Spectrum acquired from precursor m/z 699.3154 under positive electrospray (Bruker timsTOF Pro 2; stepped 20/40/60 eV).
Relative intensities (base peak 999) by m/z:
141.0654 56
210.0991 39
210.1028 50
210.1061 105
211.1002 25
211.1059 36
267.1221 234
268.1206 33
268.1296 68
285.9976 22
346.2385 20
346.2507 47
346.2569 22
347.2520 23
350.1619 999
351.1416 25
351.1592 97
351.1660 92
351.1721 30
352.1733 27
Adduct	[2M+H]+
Formula	C19H19N5O2
Smiles	O=C(CNC(=O)NC1CC1)Nc1cccc(-c2nc3ccccc3[nH]2)c1
